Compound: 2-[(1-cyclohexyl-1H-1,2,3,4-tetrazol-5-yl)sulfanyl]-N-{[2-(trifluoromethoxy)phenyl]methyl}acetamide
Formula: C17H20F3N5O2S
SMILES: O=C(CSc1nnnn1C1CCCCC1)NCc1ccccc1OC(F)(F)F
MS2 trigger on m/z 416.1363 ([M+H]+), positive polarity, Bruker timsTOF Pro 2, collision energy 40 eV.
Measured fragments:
strong (>30%): 175.0370 [C8H6F3O+]
medium (5-30%): 109.0449 207.0090
weak (<5%): 115.0073 [C2H3N4S+] 143.0026 [C3H3N4OS+] 264.0301 [C10H9F3NO2S+]
CCS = 194.7
